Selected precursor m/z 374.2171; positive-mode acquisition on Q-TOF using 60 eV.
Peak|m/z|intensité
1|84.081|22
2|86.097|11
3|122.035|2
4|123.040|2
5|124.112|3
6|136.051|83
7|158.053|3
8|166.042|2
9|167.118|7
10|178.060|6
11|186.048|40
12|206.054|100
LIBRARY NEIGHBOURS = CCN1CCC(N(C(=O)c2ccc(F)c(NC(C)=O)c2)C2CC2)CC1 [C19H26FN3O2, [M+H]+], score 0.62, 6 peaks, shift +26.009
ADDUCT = [M+H]+
NEUTRAL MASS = 373.2089
FORMULA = C17H26F3N5O
DIAGNOSTIC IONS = 84.081 = tetrahydropyridinium (piperidine type)
SMILES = Cc1cc(NC(=O)N2CCC(N3CCCCC3)CC2)nn1CC(F)(F)F
NAME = N-[5-methyl-1-(2,2,2-trifluoroethyl)-1H-pyrazol-3-yl]-[1,4'-bipiperidine]-1'-carboxamide
